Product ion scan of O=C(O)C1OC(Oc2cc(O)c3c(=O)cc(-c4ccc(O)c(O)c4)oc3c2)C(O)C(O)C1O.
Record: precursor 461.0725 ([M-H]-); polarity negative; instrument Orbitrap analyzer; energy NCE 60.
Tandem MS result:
strong (above 30% of base peak):
285.0393
medium (5-30%):
59.0134, 133.0291, 151.0033, 175.0395, 199.0394
weak (below 5%):
71.0134, 85.0291, 107.0134, 149.0240, 217.0499, 241.0498
